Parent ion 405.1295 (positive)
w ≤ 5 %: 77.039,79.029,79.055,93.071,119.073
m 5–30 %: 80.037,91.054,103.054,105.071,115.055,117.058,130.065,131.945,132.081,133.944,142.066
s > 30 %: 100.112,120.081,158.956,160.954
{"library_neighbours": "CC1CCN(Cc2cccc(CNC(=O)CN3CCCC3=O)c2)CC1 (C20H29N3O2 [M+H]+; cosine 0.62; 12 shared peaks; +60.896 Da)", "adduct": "[M+H]+", "formula": "C19H25BrN4O", "fragments": "158.956 C4H4BrN2+, 120.081 C8H10N+, 105.071 C8H9+, 100.112 C6H14N+, 80.037 C4H4N2+", "rdbe": "9", "smiles": "CC1CCN(C(CNC(=O)Cn2cc(Br)cn2)c2ccccc2)CC1", "name": "2-(4-bromo-1H-pyrazol-1-yl)-N-[2-(4-methylpiperidin-1-yl)-2-phenylethyl]acetamide", "instrument": "Bruker timsTOF Pro 2", "collision_energy": "60 eV", "ccs": "192.8"}
